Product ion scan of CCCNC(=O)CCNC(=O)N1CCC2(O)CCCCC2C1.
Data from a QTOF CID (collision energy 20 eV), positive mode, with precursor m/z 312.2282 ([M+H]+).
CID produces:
113.109 = 4 C6H13N2+, 131.119 = 5 C6H15N2O+, 138.129 = 100 C9H16N+, 156.139 = 45 C9H18NO+, 157.098 = 75 C7H13N2O2+, 164.108 = 5 C10H14NO+, 182.119 = 18 C10H16NO2+, 197.130 = 4 C10H17N2O2+, 235.145 = 73 C13H19N2O2+, 253.155 = 74 C13H21N2O3+, 294.218 = 91 C16H28N3O2+, 312.229 = 78 C16H30N3O3+
Collision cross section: 181.1
